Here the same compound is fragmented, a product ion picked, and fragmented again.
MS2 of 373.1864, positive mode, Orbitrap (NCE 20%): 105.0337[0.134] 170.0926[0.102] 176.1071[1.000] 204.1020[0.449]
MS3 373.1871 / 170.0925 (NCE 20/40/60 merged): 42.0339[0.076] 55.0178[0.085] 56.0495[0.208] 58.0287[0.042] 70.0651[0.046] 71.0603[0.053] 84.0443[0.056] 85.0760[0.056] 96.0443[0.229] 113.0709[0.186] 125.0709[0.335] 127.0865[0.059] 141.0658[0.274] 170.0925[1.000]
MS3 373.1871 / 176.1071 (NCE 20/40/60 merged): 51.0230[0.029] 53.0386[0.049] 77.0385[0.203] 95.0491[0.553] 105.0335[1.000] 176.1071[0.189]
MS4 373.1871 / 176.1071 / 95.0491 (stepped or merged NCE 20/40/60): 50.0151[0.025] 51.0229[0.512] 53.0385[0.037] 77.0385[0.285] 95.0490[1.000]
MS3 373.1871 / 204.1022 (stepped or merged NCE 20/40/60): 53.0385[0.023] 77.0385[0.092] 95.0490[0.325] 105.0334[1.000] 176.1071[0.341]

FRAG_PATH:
C19H25N4O4+, minus C12H13NO2 gives C7H12N3O2+
C19H25N4O4+, minus C8H11N3O3 gives C11H14NO+, minus C5H7N gives C6H7O+
C19H25N4O4+, minus C7H11N3O2 gives C12H14NO2+
1. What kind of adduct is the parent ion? [M+H]+
2. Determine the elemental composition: C19H24N4O4
3. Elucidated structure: N(C(=O)c1ccccc1)C(C(=O)NCc1cc(=O)n(C)c(=O)n1C)C(C)C
